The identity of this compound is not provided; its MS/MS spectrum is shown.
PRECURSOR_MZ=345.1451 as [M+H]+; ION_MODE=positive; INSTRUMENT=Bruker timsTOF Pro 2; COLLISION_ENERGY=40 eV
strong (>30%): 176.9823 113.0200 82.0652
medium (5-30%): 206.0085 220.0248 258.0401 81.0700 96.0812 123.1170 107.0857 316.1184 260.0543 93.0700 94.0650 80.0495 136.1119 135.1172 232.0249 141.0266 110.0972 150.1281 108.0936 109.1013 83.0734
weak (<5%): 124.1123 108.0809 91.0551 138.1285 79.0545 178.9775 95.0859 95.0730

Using [M+H]+, the arithmetic 345.1451 - 1.0073 gives 344.1378 Da for M.
Neutral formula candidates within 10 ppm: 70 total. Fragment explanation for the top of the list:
C14H16F4N6 +1.6 ppm, 71%
C18H20N2O5 +1.7 ppm, 91%
C16H22F2N2O2S +2.4 ppm, 93%
Same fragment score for C16H22F2N2O2S and C18H20N2O5; reported formula C16H22F2N2O2S (error +2.4 ppm, RDBE 6).
Explained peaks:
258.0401 C11H10F2NO2S+, loss of C5H13N
220.0248 C8H8F2NO2S+, loss of C8H15N
206.0085 C7H6F2NO2S+, loss of C9H17N
176.9823 C6H3F2O2S+, loss of C10H20N2
113.0200 C6H3F2+, loss of C10H20N2O2S
82.0652 C5H8N+, loss of C11H15F2NO2S
81.0700 C6H9+, loss of C10H14F2N2O2S
Each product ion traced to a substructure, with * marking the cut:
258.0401 *C1CCN(S(=O)(=O)c2cc(F)cc(F)c2)CC1
176.9823 *S(=O)(=O)c1cc(F)cc(F)c1
113.0200 *c1cc(F)cc(F)c1
82.0652 *C1NCC1(C)C
The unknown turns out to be 1-(3,5-difluorobenzenesulfonyl)-4-(3,3-dimethylazetidin-2-yl)piperidine; its formula is C16H22F2N2O2S and its SMILES is CC1(C)CNC1C1CCN(S(=O)(=O)c2cc(F)cc(F)c2)CC1.
